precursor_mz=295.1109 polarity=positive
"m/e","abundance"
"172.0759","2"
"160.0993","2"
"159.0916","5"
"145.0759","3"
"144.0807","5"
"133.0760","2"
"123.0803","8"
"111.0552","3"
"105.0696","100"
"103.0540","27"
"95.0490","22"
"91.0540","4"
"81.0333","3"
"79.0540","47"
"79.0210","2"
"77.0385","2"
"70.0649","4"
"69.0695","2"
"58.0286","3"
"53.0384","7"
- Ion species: [M+H]+
- Candidate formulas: C14H18N2O3S (-0.6 ppm), C12H12F2N6O (-1.5 ppm), C22H14O (-2.9 ppm), C11H16F2N2O5 (+3.0 ppm), C14H16ClFN4 (-3.8 ppm); 17 CHNOPSFCl formulas within 5 ppm
- Best-fit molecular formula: C14H18N2O3S
- Proposed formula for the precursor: C14H19N2O3S+
- What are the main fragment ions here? 105.0696 C8H9+; 103.0540 C8H7+; 95.0490 C6H7O+; 91.0540 C7H7+; 70.0649 C4H8N+
- Instrument: Orbitrap ID-X
- Collision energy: NCE 60
